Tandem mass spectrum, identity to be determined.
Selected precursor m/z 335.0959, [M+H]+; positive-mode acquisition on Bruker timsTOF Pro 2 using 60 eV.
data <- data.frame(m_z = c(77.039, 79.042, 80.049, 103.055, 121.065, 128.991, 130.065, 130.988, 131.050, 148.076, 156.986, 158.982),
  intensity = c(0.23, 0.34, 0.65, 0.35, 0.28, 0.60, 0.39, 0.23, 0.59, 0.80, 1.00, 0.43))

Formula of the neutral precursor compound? C17H16ClFN2O2. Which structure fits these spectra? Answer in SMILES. CN(C(=O)c1ccc(Cl)cc1F)C1CCOC1c1cccnc1.
